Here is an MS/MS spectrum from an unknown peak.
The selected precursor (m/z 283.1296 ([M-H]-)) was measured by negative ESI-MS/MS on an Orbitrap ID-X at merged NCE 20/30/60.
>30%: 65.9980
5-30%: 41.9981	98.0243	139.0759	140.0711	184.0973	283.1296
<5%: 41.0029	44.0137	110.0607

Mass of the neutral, [M-H]- basis: 283.1296 + 1.0073 = 284.1369 Da
With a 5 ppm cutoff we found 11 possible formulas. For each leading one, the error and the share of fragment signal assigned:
C11H22F2N2O2S -0.5 ppm, 43%
C13H20N2O5 -1.2 ppm, 100%
C14H21FN2OS +3.6 ppm, 71%
The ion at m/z 139.0759 discriminates the candidates: C13H20N2O5 gives C8H11O2-, while C14H21FN2OS offers no subformula.
The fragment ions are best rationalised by C13H20N2O5 (delta -1.2 ppm, RDBE 5).
The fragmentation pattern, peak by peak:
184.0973 C9H14NO3-, loss of C4H5NO2
140.0711 C7H10NO2-, loss of C6H9NO3
139.0759 C8H11O2-, loss of C5H8N2O3
98.0243 C4H4NO2-, loss of C9H15NO3
65.9980 C3NO-, loss of C10H19NO4
44.0137 CH2NO-, loss of C12H17NO4
41.9981 CNO-, loss of C12H19NO4; cyanate
Structural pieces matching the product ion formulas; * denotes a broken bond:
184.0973 *C(=O)NC(CCO)C1CCOCC1
140.0711 *C(=O)NC(*)C1CCOCC1
98.0243 *c1cc(OC)no1
65.9980 *c1cc(*)on1
Identified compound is N-[3-hydroxy-1-(oxan-4-yl)propyl]-3-methoxy-1,2-oxazole-5-carboxamide; C13H20N2O5; COc1cc(C(=O)NC(CCO)C2CCOCC2)on1
